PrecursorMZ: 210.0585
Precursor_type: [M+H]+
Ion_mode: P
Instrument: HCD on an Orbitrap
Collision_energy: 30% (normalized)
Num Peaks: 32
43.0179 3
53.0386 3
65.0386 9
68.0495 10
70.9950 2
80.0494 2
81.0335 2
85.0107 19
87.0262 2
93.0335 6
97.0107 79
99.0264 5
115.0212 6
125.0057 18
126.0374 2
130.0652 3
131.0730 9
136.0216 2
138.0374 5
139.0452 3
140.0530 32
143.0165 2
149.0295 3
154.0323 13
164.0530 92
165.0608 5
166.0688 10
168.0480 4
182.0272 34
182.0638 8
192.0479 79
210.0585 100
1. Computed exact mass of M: 209.0510
2. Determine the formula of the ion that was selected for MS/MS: C10H12NO2S+
3. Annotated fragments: 192.0479 C10H10NOS+, 182.0272 C8H8NO2S+, 164.0530 C9H10NS+
4. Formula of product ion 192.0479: C10H10NOS+
5. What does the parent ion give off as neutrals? H2O (water) to 192.0479, C2H4 (ethylene) to 182.0272, CH2O2 (formic acid (or H2O + CO)) to 164.0530
6. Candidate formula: C10H11NO2S
7. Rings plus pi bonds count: 6
8. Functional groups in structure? carboxylic acid; thiazole
9. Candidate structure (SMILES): O=C(O)c1sc(C2CC2)nc1C1CC1
